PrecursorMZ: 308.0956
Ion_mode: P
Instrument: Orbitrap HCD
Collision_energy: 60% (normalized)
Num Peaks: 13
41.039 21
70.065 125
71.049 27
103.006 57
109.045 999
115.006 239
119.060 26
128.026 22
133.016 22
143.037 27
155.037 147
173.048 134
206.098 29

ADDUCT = [M+H]+
FORMULA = C15H15ClFN3O
GROUPS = amide; benzene ring; pyrazole; aryl fluoride; aryl chloride
SMILES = N1(C(=O)Cc2ccc(F)cc2)CC(Cn2cc(Cl)cn2)C1
